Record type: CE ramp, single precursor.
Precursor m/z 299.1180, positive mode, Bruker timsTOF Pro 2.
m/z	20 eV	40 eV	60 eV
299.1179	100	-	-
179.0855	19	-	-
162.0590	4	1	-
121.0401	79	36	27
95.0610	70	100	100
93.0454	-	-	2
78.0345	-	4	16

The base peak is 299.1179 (C12H19N4O3S+) when the collision energy is low and 95.0610 (C5H7N2+) when it is high.
{"adduct": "[M+H]+", "formula": "C12H18N4O3S", "name": "3-(1-methanesulfonylpiperidin-4-yl)-1-(pyridin-4-yl)urea", "smiles": "N(C(=O)NC1CCN(S(C)(=O)=O)CC1)c1ccncc1"}
